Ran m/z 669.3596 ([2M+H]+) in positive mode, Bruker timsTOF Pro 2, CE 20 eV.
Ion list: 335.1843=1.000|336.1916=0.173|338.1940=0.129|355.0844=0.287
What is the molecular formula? C15H22N6O3
Molecular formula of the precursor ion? C30H45N12O6+
Structure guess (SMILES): COC1CC(c2ncn[nH]2)N(C(=O)COc2c(C)nn(C)c2C)C1
